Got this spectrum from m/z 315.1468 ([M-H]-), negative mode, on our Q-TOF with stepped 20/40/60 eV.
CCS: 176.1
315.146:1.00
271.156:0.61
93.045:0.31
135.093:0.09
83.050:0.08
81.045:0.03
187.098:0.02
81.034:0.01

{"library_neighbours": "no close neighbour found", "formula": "C16H20N4O3", "smiles": "C1CCOC(c2ccnn2C)C1CNc1ncccc1C(=O)O"}
